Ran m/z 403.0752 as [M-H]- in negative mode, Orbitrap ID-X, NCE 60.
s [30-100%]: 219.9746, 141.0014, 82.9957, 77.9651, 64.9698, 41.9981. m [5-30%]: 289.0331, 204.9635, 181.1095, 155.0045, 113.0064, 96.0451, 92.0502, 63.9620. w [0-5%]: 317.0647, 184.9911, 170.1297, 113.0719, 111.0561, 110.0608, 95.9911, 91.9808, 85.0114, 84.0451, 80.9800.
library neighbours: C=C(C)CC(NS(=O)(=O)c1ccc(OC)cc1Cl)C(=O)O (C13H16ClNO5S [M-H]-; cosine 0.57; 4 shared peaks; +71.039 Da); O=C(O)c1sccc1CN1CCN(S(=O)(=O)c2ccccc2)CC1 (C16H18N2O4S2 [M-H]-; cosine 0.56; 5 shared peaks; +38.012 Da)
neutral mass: 404.0824
candidate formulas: C14H20N4O6S2 (+0.1 ppm), C11H16ClF3N6O5 (+0.5 ppm), C13H22ClFN2O7S (+1.1 ppm), C13H16F4N2O8 (-4.5 ppm); 119 CHNOPSFCl formulas within 5 ppm
formula: C14H20N4O6S2
diagnostic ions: 41.9981 = cyanate
smiles: COC(=O)c1csc(S(=O)(=O)N2CCN(C(C)C(=O)NC(N)=O)CC2)c1
